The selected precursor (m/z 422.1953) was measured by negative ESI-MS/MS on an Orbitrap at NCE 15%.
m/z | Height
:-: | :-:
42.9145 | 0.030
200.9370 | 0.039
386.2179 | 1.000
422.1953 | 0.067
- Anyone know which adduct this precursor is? [M+Cl]-
- Formula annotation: C20H29N5O3
- Key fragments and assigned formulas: 386.2179 C20H28N5O3-
- What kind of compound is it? Organoheterocyclic compounds > Diazinanes > Piperazines
- Give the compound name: urapidil
- Proposed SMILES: C(CNc1cc(=O)n(C)c(=O)n1C)CN1CCN(c2ccccc2OC)CC1
